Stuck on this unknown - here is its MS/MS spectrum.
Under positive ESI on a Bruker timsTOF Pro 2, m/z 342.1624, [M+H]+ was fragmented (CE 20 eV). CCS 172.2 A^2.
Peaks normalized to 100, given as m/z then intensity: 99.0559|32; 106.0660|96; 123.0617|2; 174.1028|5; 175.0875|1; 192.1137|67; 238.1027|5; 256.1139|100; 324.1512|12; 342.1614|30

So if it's [M+H]+, the molecule itself is 342.1624 - 1.0073 = 341.1551 Da.
Taking C19H20FN3O2 from the 44 candidates at 10 ppm (+3.4 ppm error, RDBE 11).
Interpretation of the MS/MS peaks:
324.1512 C19H19FN3O+, loss of water (H2O)
256.1139 C16H15FNO+, loss of C3H6N2O
238.1027 C16H13FN+, loss of C3H8N2O2
174.1028 C10H12N3+, loss of C9H9FO2
99.0559 C4H7N2O+, loss of C15H14FNO
For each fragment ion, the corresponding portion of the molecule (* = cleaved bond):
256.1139 *Cc1ccccc1NC(=O)CCc1cccc(F)c1
99.0559 *CN1CCNC1=O
Correct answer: O=C(CCc1cccc(F)c1)Nc1ccccc1CN1CCNC1=O with formula C19H20FN3O2
